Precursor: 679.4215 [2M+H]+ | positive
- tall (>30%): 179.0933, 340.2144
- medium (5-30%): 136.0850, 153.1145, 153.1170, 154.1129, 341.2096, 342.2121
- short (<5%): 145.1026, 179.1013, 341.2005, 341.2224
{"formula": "C19H25N5O", "smiles": "Cc1nc2n(n1)CC(NC(=O)NCC1(C)Cc3ccccc3C1)CC2", "instrument": "Bruker timsTOF Pro 2", "collision_energy": "60 eV", "ccs": "252.7"}
